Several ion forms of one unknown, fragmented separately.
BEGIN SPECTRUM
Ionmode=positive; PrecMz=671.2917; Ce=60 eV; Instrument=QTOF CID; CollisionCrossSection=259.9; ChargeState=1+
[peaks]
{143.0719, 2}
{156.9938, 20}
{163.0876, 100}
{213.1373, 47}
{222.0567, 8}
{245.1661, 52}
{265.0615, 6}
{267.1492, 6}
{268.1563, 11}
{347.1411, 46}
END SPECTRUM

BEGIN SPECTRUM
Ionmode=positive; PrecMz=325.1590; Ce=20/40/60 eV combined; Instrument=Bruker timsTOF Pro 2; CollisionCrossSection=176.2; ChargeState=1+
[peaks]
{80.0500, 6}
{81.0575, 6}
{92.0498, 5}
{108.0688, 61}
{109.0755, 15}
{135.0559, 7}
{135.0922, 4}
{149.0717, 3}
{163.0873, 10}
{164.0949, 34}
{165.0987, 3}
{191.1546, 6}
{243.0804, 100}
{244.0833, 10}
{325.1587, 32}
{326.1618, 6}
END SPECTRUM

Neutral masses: 324.1512 from 671.2917 as [2M+Na]+, 324.1517 from 325.1590 as [M+H]+.
Proposed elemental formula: C16H24N2O3S. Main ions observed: from the [M+H]+ precursor, 243.0804 C10H15N2O3S+, 164.0949 C9H12N2O+, 163.0873 C9H11N2O+, 135.0559 C7H7N2O+, 108.0688 C6H8N2+. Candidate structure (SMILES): CC(C(=O)n1ccc(C)cc1=NC1CCCCC1)S(C)(=O)=O.
